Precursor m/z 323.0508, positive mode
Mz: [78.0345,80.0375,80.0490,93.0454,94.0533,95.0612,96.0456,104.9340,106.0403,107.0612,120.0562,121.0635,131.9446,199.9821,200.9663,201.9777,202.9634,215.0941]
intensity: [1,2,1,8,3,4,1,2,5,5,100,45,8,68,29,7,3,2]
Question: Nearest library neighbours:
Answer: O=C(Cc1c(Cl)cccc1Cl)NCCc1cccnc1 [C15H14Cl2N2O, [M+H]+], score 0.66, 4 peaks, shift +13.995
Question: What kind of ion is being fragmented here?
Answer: [M+H]+
Question: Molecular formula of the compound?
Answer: C13H15BrN4O
Question: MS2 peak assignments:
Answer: 200.9663 C6H6BrN2O+, 199.9821 C6H7BrN3+, 107.0612 C6H7N2+, 95.0612 C5H7N2+, 93.0454 C5H5N2+
Question: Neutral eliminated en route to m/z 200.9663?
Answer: C7H10N2
Question: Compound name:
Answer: 4-bromo-N-ethyl-1,5-dimethyl-N-(pyridin-3-yl)-1H-pyrazole-3-carboxamide
Question: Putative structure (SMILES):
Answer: CCN(C(=O)c1nn(C)c(C)c1Br)c1cccnc1
Question: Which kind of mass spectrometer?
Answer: Bruker timsTOF Pro 2
Question: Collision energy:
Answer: 60 eV
Question: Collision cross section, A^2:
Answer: 168.8
